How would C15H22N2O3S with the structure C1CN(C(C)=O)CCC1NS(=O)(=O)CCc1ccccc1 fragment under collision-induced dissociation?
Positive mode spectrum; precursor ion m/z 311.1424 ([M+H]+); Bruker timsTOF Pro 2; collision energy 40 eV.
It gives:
# mz, Abund, Annotation
84.082, 100, C5H10N+
105.070, 52, C8H9+
126.092, 22, C7H12NO+
103.055, 6, C8H7+
77.040, 5, C6H5+
79.055, 5, C6H7+
Ion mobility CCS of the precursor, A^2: 168.8
